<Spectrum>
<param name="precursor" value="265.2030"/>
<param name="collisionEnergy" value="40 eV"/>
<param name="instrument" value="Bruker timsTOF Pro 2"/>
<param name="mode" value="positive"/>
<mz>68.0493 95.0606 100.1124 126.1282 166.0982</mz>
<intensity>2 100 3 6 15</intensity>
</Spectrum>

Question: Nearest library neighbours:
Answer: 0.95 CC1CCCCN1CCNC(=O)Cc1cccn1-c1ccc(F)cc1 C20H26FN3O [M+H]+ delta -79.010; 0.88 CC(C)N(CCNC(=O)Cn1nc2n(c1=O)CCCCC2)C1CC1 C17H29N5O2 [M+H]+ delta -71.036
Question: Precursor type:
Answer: [M+H]+
Question: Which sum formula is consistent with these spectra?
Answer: C14H24N4O
Question: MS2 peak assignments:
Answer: 166.0982 C8H12N3O+, 126.1282 C8H16N+, 95.0606 C5H7N2+
Question: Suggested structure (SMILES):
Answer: CC1CCCN(CCNC(=O)C(C)n2cccn2)C1
Question: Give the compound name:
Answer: N-[2-(3-methylpiperidin-1-yl)ethyl]-2-(1H-pyrazol-1-yl)propanamide
